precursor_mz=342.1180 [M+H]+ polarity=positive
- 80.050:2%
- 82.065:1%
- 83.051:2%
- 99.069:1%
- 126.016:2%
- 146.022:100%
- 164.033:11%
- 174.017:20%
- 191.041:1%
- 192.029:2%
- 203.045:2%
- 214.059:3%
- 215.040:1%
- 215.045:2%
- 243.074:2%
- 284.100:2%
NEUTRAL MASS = 341.1100
CANDIDATE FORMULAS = C10H24N5O2PS2 (-0.5 ppm), C14H14F3N5O2 (+2.2 ppm), C13H25Cl2N3OS (+3.5 ppm); 66 CHNOPSFCl formulas within 10 ppm
FORMULA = C14H14F3N5O2
FRAGMENTS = 174.017 C7H3F3NO+; 146.022 C6H3F3N+
SMILES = O=C(c1ccc(C(F)(F)F)cn1)N1CCC(O)(Cn2ccnn2)C1
INSTRUMENT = Bruker timsTOF Pro 2
COLLISION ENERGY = 40 eV
CCS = 168.1
